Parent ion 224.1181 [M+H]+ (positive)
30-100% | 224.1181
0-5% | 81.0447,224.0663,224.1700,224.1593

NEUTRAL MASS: 223.1109
FORMULA: C14H13N3
INSTRUMENT: Orbitrap ID-X
COLLISION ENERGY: 15% (normalized)
